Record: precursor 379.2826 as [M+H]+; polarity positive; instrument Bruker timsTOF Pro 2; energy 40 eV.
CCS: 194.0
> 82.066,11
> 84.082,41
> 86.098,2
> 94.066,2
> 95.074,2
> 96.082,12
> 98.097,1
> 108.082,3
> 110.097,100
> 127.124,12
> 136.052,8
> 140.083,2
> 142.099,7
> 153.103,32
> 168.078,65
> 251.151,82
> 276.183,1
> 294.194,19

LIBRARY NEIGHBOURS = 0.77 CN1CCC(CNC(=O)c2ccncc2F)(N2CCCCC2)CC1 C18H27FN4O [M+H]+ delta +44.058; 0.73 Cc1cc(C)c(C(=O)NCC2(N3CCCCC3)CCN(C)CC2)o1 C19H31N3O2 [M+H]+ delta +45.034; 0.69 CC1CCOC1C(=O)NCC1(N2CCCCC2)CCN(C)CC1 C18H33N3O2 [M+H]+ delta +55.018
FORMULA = C19H34N6O2
PRECURSOR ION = C19H35N6O2+
FRAGMENTS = 251.151 C12H19N4O2+, 168.078 C7H10N3O2+, 110.097 C7H12N+
SMILES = COCCn1cc(NC(=O)NCC2(N3CCCCC3)CCN(C)CC2)cn1
NAME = 3-[1-(2-methoxyethyl)-1H-pyrazol-4-yl]-1-({1'-methyl-[1,4'-bipiperidin]-4'-yl}methyl)urea
